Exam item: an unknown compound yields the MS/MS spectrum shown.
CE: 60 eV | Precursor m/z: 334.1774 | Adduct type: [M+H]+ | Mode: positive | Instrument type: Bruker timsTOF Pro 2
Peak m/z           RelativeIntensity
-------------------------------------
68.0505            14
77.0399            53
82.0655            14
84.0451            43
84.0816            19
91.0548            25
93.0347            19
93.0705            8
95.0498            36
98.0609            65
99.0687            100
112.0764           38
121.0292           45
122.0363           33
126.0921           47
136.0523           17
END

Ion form [M+H]+; neutral M computed as 334.1774 - 1.0073 = 333.1701.
At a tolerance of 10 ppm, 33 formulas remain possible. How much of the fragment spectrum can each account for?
C10H23N9O2S +1.7 ppm, 100%
C17H23N3O4 +3.8 ppm, 100%
C17H24ClN5 -5.7 ppm, 100%
C22H23NO2 -8.3 ppm, 100%
Coverage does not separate C17H23N3O4 from C17H24ClN5; the formula is C17H23N3O4 (+3.8 ppm, RDBE 8).
Taking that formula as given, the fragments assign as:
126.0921 C7H12NO+, loss of C10H12N2O3
122.0363 C5H4N3O+, loss of C12H20O3
121.0292 C7H5O2+, loss of C10H19N3O2
112.0764 C6H10NO+, loss of C11H14N2O3
99.0687 C5H9NO+, loss of C12H15N2O3
98.0609 C5H8NO+, loss of C12H16N2O3
95.0498 C6H7O+, loss of C11H17N3O3
84.0451 C4H6NO+, loss of C13H18N2O3
77.0399 C6H5+, loss of C11H19N3O4; phenyl
Q: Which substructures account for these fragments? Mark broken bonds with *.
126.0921 *CCN1CCOC(C)C1*
121.0292 *Oc1ccccc1OC
112.0764 *CN1CCOC(C)C1*
99.0687 *C1C(C)OCCN1*
Correct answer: COc1ccccc1OCCN1CCOC(C)C1c1nc(C)no1 with formula C17H23N3O4
